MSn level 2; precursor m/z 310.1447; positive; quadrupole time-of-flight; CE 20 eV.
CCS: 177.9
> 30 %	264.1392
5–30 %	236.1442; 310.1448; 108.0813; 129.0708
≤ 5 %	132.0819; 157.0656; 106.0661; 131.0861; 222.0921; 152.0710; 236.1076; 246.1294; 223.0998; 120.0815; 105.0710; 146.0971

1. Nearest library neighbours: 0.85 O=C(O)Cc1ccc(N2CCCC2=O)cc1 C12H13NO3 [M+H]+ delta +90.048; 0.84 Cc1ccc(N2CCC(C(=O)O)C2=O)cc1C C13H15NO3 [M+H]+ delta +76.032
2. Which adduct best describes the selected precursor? [M+H]+
3. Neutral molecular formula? C19H19NO3
4. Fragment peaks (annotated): 264.1392 C18H18NO+; 236.1442 C17H18N+; 132.0819 C9H10N+; 129.0708 C10H9+; 108.0813 C7H10N+
5. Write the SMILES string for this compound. O=C(O)Cc1cccc(NC(=O)Cc2cccc(C3CC3)c2)c1
6. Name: 2-{3-[2-(3-cyclopropylphenyl)acetamido]phenyl}acetic acid
